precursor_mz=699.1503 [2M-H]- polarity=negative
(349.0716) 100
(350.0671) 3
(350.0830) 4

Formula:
C15H15ClN4O4
Instrument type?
Bruker timsTOF Pro 2
Which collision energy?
20 eV
CCS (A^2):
241.1
